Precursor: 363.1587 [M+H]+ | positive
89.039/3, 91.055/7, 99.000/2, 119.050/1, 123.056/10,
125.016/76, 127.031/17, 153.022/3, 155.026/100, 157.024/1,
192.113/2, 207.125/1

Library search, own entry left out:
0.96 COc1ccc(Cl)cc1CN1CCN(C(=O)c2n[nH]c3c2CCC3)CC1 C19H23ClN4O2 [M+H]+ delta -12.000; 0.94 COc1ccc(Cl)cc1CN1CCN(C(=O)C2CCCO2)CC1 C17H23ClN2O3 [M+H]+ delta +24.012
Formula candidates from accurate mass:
C18H23ClN4O2 (+1.3 ppm), C20H23FO5 (-4.2 ppm), C11H28ClFN6S2 (+6.8 ppm), C24H20F2O (+8.8 ppm), C12H22N6O7 (-9.9 ppm); 87 CHNOPSFCl formulas within 10 ppm
Which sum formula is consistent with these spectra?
C18H23ClN4O2
Any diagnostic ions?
125.016 = chlorobenzyl; 91.055 = benzyl/tropylium
Structural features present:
amide, methoxy, tertiary amine, benzene ring, piperazine, pyrazole, aryl chloride
Putative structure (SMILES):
COc1ccc(Cl)cc1CN1CCN(C(=O)c2n[nH]c(C)c2C)CC1
Which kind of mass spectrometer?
Bruker timsTOF Pro 2
Collision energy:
40 eV
Collision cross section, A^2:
190.9
